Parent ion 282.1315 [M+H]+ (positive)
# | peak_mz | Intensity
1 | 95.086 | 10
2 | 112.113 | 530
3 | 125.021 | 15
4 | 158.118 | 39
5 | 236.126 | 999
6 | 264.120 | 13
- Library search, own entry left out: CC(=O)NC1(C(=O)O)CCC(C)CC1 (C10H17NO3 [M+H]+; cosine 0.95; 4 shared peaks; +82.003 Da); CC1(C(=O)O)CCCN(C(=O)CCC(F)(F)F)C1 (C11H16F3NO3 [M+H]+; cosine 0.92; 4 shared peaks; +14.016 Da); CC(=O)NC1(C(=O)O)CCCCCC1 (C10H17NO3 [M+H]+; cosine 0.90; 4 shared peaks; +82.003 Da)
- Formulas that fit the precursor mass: C12H18F3NO3 (+1.2 ppm), C8H17F2N7S (+2.9 ppm), C9H20ClN5O3 (-4.4 ppm), C18H16FNO (+9.4 ppm); 18 CHNOPSFCl formulas within 10 ppm
- Deduce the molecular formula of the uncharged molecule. C12H18F3NO3
- MS2 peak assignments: 236.126 C11H17F3NO+, 158.118 C8H16NO2+, 112.113 C7H14N+
- Any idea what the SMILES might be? FC(F)(F)CCC(=O)NC1(C(=O)O)CCC(C)CC1
- Instrument: Bruker timsTOF Pro 2
- Which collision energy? 20 eV
- CCS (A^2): 156.2
